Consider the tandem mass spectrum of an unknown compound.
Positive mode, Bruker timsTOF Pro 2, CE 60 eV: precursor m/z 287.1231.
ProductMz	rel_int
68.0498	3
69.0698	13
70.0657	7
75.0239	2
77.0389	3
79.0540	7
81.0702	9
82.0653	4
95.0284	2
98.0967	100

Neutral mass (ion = [M+H]+): 287.1231 - 1.0073 = 286.1158 Da.
Within 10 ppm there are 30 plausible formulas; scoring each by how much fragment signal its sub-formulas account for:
C11H13F3N6 +1.6 ppm, 100%
C13H19FN2O2S +2.4 ppm, 100%
C13H22N2OS2 -5.4 ppm, 100%
C16H18N2OS +6.4 ppm, 100%
Coverage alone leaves C13H19FN2O2S and C11H13F3N6 tied. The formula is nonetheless C13H19FN2O2S (+2.4 ppm, RDBE 5).
Interpretation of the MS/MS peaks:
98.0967 C6H12N+, loss of C7H8FNO2S
82.0653 C5H8N+, loss of C8H12FNO2S
81.0702 C6H9+, loss of C7H11FN2O2S
79.0540 C6H7+, loss of C7H13FN2O2S
70.0657 C4H8N+, loss of C9H12FNO2S
69.0698 C5H9+, loss of C8H11FN2O2S
68.0498 C4H6N+, loss of C9H14FNO2S
Annotation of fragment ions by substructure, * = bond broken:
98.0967 *C1CCCNCC1
82.0653 *CCCNCC*
79.0540 *c1cccc(*)c1
The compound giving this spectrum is N-(azepan-4-yl)-3-fluoro-N-methylbenzene-1-sulfonamide, C13H19FN2O2S, SMILES CN(C1CCCNCC1)S(=O)(=O)c1cccc(F)c1.
